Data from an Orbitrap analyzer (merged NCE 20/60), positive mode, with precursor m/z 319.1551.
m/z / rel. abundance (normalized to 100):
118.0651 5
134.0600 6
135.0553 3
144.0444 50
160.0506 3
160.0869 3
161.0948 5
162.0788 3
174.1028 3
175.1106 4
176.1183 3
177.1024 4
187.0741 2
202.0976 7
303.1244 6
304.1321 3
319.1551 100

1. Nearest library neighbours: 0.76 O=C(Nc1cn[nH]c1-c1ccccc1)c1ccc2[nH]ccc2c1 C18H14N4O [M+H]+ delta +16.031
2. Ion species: [M+H]+
3. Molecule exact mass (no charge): 318.1481
4. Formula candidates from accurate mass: C13H25F3O3S (+0.5 ppm), C19H18N4O (-0.7 ppm), C11H22N6O3S (+1.3 ppm); 21 CHNOPSFCl formulas within 5 ppm
5. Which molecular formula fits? C19H18N4O
6. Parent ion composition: C19H19N4O+
7. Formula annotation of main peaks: 303.1244 C18H15N4O+; 202.0976 C11H12N3O+; 144.0444 C9H6NO+
8. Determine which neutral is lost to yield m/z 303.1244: CH4
9. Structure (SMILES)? CC(C)c1nc2ccc(NC(=O)c3cccc4[nH]ccc34)cc2[nH]1
10. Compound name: EiM08-38465
